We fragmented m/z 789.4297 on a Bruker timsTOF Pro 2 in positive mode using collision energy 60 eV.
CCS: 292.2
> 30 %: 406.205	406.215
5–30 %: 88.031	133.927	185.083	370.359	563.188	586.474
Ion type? [2M+Na]+
Formula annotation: C22H29N3O3
Predicted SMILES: CCn1cc(C2CN(C(=O)c3ccc(OC4CCCCC4)cc3)CCO2)cn1
